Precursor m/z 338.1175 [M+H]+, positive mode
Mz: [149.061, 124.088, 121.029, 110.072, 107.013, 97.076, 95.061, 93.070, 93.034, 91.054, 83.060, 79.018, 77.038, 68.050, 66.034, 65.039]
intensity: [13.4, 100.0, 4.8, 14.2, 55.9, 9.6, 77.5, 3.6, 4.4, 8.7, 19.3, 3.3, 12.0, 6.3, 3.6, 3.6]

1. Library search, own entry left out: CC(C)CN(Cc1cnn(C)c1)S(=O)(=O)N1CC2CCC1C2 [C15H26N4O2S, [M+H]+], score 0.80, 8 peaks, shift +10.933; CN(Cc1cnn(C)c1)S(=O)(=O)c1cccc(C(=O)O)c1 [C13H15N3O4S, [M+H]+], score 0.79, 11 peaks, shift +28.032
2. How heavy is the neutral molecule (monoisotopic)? 337.1096
3. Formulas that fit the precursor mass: C15H19N3O4S (+1.8 ppm), C13H21F2N3OS2 (+2.4 ppm), C20H16FNO3 (-3.6 ppm), C9H22Cl2FN5O3 (+5.5 ppm); 68 CHNOPSFCl formulas within 10 ppm
4. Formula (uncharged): C15H19N3O4S
5. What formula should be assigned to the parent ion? C15H20N3O4S+
6. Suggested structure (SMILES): CN(Cc1cnn(C)c1)S(=O)(=O)c1ccc2c(c1)OCCCO2
7. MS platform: Bruker timsTOF Pro 2
8. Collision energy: 60 eV
9. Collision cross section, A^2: 184.5
